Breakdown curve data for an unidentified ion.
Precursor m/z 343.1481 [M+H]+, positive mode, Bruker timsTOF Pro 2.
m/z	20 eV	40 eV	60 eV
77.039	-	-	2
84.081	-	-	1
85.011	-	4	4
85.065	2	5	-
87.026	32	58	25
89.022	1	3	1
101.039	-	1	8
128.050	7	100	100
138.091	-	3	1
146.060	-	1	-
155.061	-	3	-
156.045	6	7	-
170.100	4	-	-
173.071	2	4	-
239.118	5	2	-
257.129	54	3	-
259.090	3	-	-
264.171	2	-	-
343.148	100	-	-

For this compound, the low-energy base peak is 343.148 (C19H23N2O2S+) and the high-energy base peak is 128.050 (C9H6N+).
{"formula": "C19H22N2O2S", "smiles": "O=C(c1nccc2ccccc12)N(CC1CCCO1)C1CCSC1"}
